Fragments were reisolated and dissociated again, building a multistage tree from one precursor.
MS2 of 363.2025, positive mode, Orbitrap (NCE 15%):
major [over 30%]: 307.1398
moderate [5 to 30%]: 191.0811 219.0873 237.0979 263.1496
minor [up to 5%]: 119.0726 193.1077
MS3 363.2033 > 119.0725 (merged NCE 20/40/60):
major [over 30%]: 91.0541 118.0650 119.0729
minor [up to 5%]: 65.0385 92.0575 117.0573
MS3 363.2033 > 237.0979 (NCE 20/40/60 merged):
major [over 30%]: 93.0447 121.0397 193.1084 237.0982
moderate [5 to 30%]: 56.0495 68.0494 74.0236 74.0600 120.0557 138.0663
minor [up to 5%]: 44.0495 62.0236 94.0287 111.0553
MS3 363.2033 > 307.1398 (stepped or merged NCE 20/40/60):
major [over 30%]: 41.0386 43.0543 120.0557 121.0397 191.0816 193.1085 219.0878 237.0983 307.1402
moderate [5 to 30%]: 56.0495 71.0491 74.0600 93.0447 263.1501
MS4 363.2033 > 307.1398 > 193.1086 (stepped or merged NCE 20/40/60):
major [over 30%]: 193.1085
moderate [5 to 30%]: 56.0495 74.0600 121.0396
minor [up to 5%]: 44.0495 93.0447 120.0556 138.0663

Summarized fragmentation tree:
C18H27N4O4+ -(C10H18N3O4)-> C8H9N+
C18H27N4O4+ -(C8H14O)-> C10H13N4O3+
C18H27N4O4+ -(C4H8)-> C14H19N4O4+ -(C5H6O3)-> C9H13N4O+
{"adduct": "[M+H]+", "formula": "C18H26N4O4", "smiles": "CC(C)C(=O)Nc1ncccc1C(=O)NC1CN(C(=O)OC(C)(C)C)C1"}
